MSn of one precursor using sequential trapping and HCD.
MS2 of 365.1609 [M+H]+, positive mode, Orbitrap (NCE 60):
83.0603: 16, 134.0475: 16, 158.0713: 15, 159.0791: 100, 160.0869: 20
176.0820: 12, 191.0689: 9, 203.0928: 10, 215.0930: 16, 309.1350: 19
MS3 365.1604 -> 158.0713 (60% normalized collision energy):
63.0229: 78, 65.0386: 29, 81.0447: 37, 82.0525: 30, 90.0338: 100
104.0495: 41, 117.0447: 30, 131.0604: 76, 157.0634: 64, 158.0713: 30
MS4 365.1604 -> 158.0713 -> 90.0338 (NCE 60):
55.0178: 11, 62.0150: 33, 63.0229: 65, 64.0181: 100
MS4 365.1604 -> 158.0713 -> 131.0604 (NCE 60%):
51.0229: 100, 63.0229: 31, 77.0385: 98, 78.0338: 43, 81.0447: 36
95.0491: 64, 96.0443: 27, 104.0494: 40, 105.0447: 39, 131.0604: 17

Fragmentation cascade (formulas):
C20H21N4O3+ -(C11H13NO3)-> C9H8N3+ -(C3H4N2)-> C6H4N+
C20H21N4O3+ -(C11H13NO3)-> C9H8N3+ -(CHN)-> C8H7N2+
Give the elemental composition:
C20H20N4O3
Proposed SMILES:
n1ccn(-c2ccnc(C(=O)NCCc3ccc4c(c3)OCCO4)c2)c1C
